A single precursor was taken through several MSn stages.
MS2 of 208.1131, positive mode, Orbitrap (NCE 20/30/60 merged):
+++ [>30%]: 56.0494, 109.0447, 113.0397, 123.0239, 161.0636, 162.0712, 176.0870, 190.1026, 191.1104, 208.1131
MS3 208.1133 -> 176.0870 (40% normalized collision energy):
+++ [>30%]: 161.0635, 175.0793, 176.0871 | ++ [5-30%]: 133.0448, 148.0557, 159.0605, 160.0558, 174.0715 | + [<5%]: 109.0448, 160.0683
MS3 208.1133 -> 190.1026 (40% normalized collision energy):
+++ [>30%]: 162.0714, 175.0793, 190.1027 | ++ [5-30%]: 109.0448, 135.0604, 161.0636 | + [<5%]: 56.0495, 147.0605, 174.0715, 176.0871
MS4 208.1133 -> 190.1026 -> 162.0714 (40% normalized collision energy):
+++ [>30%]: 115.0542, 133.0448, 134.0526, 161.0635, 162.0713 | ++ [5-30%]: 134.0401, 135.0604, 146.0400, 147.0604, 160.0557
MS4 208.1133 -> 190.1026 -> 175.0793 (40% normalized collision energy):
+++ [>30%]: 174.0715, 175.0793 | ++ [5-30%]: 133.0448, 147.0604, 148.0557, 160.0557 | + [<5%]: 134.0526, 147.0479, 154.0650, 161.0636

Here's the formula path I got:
C12H15FNO+ -(CH4O)-> C11H11FN+
C12H15FNO+ -(H2O)-> C12H13FN+ -(C2H4)-> C10H9FN+
C12H15FNO+ -(H2O)-> C12H13FN+ -(CH3)-> C11H10FN+
Adduct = [M+H]+
Formula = C12H14FNO
Smiles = CCC(=NO)C(C)=Cc1ccc(F)cc1
